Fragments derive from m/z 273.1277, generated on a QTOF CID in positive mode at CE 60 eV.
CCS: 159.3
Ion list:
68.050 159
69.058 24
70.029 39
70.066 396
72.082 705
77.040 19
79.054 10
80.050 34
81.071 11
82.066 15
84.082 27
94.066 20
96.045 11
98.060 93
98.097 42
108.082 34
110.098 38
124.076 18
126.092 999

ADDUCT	[M+H]+
NEUTRAL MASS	272.1195
PRECURSOR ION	C12H21N2O3S+
FRAGMENTS	126.092 C7H12NO+, 72.082 C4H10N+, 70.066 C4H8N+
DIAGNOSTIC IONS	70.066 = pyrrolinium (proline/pyrrolidine immonium)
FORMULA	C12H20N2O3S
RDBE	4
GROUPS	amide, sulfonamide, pyrrolidine
SMILES	O=C(C1CCN(S(=O)(=O)C2CC2)C1)N1CCCC1
